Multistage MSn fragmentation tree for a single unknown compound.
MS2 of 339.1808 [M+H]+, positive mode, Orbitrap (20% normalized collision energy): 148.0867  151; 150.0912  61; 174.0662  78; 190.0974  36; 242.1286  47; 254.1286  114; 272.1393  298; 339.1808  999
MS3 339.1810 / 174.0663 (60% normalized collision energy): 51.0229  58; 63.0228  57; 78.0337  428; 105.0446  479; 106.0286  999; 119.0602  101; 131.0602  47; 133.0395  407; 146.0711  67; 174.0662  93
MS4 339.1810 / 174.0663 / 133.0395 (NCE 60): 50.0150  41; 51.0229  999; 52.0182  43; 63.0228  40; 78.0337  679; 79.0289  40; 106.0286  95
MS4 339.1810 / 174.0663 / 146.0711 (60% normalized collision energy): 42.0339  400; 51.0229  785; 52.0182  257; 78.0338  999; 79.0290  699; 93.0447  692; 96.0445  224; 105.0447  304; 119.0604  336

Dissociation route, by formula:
C19H23N4O2+, minus C10H15NO gives C9H8N3O+, minus C2H3N gives C7H5N2O+
C19H23N4O2+, minus C10H15NO gives C9H8N3O+, minus CO gives C8H8N3+
{"formula": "C19H22N4O2", "smiles": "Cc1nc2ccc(NC(=O)CC3(n4cccc4)CCOCC3)cc2[nH]1"}
